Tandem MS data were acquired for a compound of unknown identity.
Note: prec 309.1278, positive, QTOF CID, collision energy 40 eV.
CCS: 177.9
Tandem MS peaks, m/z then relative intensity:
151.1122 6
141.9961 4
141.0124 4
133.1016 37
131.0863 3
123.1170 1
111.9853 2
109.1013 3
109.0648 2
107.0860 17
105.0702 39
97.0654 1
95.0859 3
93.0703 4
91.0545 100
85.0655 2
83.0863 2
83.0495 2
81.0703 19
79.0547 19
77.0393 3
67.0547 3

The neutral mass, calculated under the [M+H]+ assumption, is 309.1278 - 1.0073 = 308.1205 Da.
Tolerance 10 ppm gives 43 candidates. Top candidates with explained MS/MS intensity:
C12H21FN2O4S -0.3 ppm, 99%
C15H20N2O3S +3.4 ppm, 100%
C9H21N6O2PS +6.8 ppm, 100%
Both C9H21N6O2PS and C15H20N2O3S rationalize the MS/MS pattern to the same extent, and the correct formula is C15H20N2O3S (+3.4 ppm, RDBE 7).
Fragment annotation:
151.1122 C10H15O+, loss of C5H6N2O2S
141.9961 C5H4NO2S+, loss of C10H17NO
133.1016 C10H13+, loss of C5H8N2O3S
107.0860 C8H11+, loss of C7H10N2O3S
105.0702 C8H9+, loss of C7H12N2O3S
93.0703 C7H9+, loss of C8H12N2O3S
91.0545 C7H7+, loss of C8H14N2O3S
81.0703 C6H9+, loss of C9H12N2O3S
79.0547 C6H7+, loss of C9H14N2O3S
Result: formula C15H20N2O3S, SMILES O=C(O)c1csc(CNC(=O)C2CC2C2CCCCC2)n1
